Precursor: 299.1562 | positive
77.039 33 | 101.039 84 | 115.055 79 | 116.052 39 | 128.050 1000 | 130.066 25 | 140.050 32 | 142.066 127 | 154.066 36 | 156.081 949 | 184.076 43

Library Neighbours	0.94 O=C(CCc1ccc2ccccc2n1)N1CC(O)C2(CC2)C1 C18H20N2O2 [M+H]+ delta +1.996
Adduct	[M+H]+
Neutral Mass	298.1481
Candidate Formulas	C18H19FN2O (+2.6 ppm), C10H23FN4O3S (+4.8 ppm), C13H19F5N2 (+7.0 ppm), C14H25ClF2O2 (-7.3 ppm); 27 CHNOPSFCl formulas within 10 ppm
Formula	C18H19FN2O
Smiles	O=C(CCc1ccc2ccccc2n1)N1CC2C(CF)C2C1
Instrument	Bruker timsTOF Pro 2
Collision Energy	60 eV
